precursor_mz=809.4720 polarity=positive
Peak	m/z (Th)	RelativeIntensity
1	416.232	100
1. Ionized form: [2M+Na]+
2. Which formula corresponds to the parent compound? C24H31N3O2
3. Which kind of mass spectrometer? Bruker timsTOF Pro 2
4. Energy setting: 40 eV
5. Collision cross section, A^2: 268.8
